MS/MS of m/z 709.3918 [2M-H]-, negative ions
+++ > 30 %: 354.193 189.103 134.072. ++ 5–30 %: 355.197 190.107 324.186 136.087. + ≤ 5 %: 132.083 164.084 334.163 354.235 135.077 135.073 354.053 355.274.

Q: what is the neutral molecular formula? C19H25N5O2. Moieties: amide; pyridine. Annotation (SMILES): Cc1n[nH]c(C2CCOC2CN(C)C(=O)c2ccc(C3CC3)nc2C)n1. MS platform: Bruker timsTOF Pro 2. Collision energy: 60 eV. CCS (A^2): 264.5.
